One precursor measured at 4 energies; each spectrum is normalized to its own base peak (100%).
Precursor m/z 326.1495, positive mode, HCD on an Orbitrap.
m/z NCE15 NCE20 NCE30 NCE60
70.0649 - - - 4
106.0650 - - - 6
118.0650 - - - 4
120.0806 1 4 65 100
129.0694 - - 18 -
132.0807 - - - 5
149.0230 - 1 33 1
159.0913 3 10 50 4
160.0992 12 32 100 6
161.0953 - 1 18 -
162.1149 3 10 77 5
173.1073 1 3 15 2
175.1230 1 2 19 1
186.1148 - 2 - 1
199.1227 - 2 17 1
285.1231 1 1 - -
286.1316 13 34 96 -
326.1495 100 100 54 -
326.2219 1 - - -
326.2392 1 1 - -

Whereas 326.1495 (C18H20N3O3+) is the most intense fragment under gentle conditions, 120.0806 (C8H10N+) prevails under harsh ones.
Adduct	[M+H]+
Fragments	286.1316 C16H18N2O3+; 199.1227 C13H15N2+; 175.1230 C11H15N2+; 173.1073 C11H13N2+; 162.1149 C10H14N2+; 160.0992 C10H12N2+; 159.0913 C10H11N2+; 149.0230 C8H5O3+
Formula	C18H19N3O3
Smiles	N#CCOc1coc(CN2CCN(c3ccccc3)CC2)cc1=O
